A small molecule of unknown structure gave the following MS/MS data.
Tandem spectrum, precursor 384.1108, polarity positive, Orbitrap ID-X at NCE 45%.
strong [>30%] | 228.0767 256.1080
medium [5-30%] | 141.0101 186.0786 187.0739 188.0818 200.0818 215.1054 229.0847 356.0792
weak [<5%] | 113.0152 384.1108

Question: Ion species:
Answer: [M+H]+
Question: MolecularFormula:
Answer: C20H18ClN3O3
Question: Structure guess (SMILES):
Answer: c1ccc(NC(=O)COc2ccc(Cl)cc2)cc1-c1ccc(OCC)nn1
